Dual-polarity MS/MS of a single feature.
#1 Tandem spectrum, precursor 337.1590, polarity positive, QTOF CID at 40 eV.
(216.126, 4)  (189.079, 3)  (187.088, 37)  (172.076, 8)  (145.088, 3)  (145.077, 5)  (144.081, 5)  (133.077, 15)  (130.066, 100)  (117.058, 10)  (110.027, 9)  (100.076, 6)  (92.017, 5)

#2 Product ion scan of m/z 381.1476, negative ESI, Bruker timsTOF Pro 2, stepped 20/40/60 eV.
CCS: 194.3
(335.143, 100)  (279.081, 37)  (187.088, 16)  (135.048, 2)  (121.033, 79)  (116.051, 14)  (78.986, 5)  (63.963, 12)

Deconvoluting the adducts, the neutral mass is 336.1517 from 337.1590 as [M+H]+, 336.1494 from 381.1476 as [M+HCOO]-.
1. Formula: C17H24N2O3S
2. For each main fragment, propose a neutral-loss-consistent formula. from the [M+HCOO]- precursor, 335.143 C17H23N2O3S-, 279.081 C13H15N2O3S-, 187.088 C11H11N2O-, 121.033 C4H9O2S-, 116.051 C8H6N-
3. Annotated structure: CC(C)(C)S(=O)(=O)CCNC(=O)CCn1ccc2ccccc21
